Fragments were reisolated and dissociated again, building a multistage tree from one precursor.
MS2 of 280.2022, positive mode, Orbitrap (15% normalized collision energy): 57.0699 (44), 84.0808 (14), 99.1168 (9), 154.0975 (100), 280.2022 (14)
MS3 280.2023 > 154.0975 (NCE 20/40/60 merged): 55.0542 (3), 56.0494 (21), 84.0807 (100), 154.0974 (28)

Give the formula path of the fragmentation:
C15H26N3O2+ -(C8H14O)-> C7H12N3O+
{"adduct": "[M+H]+", "formula": "C15H25N3O2", "smiles": "CCCC(C(=O)N1CCCCC1c1ncon1)C(C)C"}
